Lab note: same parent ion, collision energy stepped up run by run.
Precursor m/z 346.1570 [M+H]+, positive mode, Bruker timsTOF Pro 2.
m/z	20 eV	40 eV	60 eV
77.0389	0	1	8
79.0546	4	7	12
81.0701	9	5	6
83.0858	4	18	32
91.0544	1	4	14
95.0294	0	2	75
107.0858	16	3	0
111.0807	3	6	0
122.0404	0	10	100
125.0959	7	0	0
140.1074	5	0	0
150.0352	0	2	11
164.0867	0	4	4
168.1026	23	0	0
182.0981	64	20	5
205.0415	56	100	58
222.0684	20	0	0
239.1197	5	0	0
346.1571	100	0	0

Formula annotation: C18H20FN3O3
Structure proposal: CC1CC2(CO1)CC(NC(=O)c1nn(-c3ccc(F)cc3)cc1O)C2
Which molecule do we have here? 1-(4-fluorophenyl)-4-hydroxy-N-{7-methyl-6-oxaspiro[3.4]octan-2-yl}-1H-pyrazole-3-carboxamide
